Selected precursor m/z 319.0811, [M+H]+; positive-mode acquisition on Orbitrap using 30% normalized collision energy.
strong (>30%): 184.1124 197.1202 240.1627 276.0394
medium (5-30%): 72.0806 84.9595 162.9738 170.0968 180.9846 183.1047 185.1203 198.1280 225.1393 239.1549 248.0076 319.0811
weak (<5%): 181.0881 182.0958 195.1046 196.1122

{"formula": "C16H19BrN2", "smiles": "CCN1CCn2c3c(c4cc(Br)ccc42)CCCC31", "name": "Antidepressant agent 1"}
